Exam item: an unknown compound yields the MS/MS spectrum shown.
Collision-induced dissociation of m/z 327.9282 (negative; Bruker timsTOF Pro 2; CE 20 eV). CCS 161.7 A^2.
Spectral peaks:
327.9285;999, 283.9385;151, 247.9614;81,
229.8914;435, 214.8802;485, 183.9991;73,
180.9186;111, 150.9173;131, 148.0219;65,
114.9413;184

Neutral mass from [M-H]-: 327.9282 + 1.0073 = 328.9355 Da.
Got 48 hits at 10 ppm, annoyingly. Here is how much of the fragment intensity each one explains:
C8H7Cl2FN3O2PS -0.9 ppm, 72%
C9H9Cl2NO4S2 +1.4 ppm, 89%
C8H9ClNO5PS2 +2.0 ppm, 89%
C6H10Cl2FNO5S2 -2.0 ppm, 69%
Tie-break: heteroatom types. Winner C9H9Cl2NO4S2 (+1.4 ppm, RDBE 5); runner-up C8H9ClNO5PS2 needs more element kinds.
Top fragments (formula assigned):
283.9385 C8H8Cl2NO2S2-, loss of carbon dioxide (CO2)
247.9614 C8H7ClNO2S2-, loss of CHClO2
229.8914 C4H2Cl2NO2S2-, loss of C5H6O2
214.8802 C4HCl2O2S2-, loss of C5H7NO2
180.9186 C4H2ClO2S2-, loss of C5H6ClNO2
150.9173 C4HCl2S-, loss of C5H7NO4S
114.9413 C4ClS-, loss of C5H8ClNO4S
Identification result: 3-(2,5-dichlorothiophene-3-sulfonamido)cyclobutane-1-carboxylic acid (C9H9Cl2NO4S2) with SMILES O=C(O)C1CC(NS(=O)(=O)c2cc(Cl)sc2Cl)C1.
